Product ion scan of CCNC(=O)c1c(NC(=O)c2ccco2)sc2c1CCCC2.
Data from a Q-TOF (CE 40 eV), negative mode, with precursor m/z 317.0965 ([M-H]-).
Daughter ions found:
|| MZ || Intensity || label ||
|| 67.0196 || 455 || C4H3O- ||
|| 138.0556 || 381 ||  ||
|| 150.0015 || 628 || C7H4NOS- ||
|| 151.0432 || 46 ||  ||
|| 151.0462 || 29 || C8H9NS- ||
|| 176.0415 || 1000 || C9H8N2S- ||
|| 178.0336 || 695 || C9H8NOS- ||
|| 205.0828 || 67 || C11H13N2S- ||
|| 221.0395 || 466 || C10H9N2O2S- ||
|| 246.0584 || 78 || C13H12NO2S- ||
|| 249.0701 || 499 || C12H13N2O2S- ||
|| 317.0989 || 79 || C16H17N2O3S- ||
